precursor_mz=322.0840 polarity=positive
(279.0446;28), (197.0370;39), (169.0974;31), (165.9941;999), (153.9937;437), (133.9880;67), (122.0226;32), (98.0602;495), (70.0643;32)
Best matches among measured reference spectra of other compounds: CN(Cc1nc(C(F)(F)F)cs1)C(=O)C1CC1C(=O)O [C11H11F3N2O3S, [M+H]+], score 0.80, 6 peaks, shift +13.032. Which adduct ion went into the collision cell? [M+H]+. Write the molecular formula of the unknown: C12H14F3N3O2S. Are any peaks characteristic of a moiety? 70.0643 = pyrrolinium (proline/pyrrolidine immonium). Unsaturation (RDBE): 6. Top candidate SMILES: CN1CC(C(=O)N(C)Cc2nc(C(F)(F)F)cs2)CC1=O. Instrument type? Bruker timsTOF Pro 2. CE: 40 eV. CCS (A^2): 160.6.
